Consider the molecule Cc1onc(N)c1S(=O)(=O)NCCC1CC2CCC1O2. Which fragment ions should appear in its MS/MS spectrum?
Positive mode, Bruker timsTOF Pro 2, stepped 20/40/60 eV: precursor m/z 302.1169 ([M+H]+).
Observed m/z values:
[77.0386, 0.06][C6H5+] [79.0547, 0.20][C6H7+] [91.0544, 0.12][C7H7+] [93.0697, 0.10][C7H9+] [107.0862, 0.60][C8H11+] [141.1171, 0.07] [161.0012, 0.71][C4H5N2O3S+] [173.0028, 0.09] [178.0293, 0.23] [190.0285, 1.00][C5H8N3O3S+] [302.1145, 0.10][C12H20N3O4S+]
CCS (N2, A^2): 193.6
